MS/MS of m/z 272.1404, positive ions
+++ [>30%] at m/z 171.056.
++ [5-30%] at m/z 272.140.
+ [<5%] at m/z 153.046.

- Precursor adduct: [M+H]+
- Identify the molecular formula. C15H17N3O2
- Major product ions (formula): 171.056 C10H7N2O+
- Which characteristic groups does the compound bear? amide, benzene ring, pyrazole
- Deduced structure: O=C(NCC1CCCO1)c1ccccc1-c1cn[nH]c1
- State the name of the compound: N-[(oxolan-2-yl)methyl]-2-(1H-pyrazol-4-yl)benzamide
- Instrument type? Bruker timsTOF Pro 2
- Energy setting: 20 eV
